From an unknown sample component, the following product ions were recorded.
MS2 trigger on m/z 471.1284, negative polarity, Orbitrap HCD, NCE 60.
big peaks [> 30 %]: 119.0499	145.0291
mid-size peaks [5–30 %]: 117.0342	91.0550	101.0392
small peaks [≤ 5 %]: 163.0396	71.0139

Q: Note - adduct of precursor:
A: [M-H]-
Q: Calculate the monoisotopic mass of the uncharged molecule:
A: 472.1369
Q: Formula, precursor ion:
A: C24H23O10-
Q: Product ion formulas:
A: 163.0396 C9H7O3-; 145.0291 C9H5O2-; 119.0499 C8H7O-; 117.0342 C8H5O-; 101.0392 C8H5-; 91.0550 C7H7-
Q: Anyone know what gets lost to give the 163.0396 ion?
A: C15H16O7
Q: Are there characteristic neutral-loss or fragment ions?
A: 163.0396 = coumarate
Q: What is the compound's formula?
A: C24H24O10
Q: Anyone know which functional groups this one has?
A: carboxylic acid; ester; phenol; alcohol; glycoside; benzene ring
Q: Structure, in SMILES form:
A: O=C(C=Cc1ccc(O)cc1)OCC1OC(OC(=Cc2ccccc2)C(=O)O)C(O)C(O)C1O
